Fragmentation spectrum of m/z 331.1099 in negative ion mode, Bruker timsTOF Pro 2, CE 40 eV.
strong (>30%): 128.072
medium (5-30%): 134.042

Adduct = [M-H]-
Formula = C17H17FN2O4
Name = 1-{2-[2-(4-fluorophenyl)-1,3-oxazol-4-yl]acetyl}piperidine-3-carboxylic acid
Smiles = O=C(O)C1CCCN(C(=O)Cc2coc(-c3ccc(F)cc3)n2)C1
